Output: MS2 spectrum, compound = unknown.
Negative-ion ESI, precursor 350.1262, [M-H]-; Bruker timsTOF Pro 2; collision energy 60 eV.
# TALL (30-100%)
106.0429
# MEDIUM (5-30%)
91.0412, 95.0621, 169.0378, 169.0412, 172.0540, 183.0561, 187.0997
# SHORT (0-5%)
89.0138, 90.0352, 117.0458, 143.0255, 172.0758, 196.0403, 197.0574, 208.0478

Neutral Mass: 351.1331
Precursor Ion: C18H16N5O3-
Fragments: 187.0997 C10H11N4-; 117.0458 C7H5N2-; 95.0621 C5H7N2-; 89.0138 C5HN2-
Formula: C18H17N5O3
Rdbe: 13
Groups: amide; nitro; benzene ring; pyridine; pyrazole
Smiles: Cc1cc(C)n(-c2ccc(NC(=O)c3cccc([N+](=O)[O-])c3C)cn2)n1
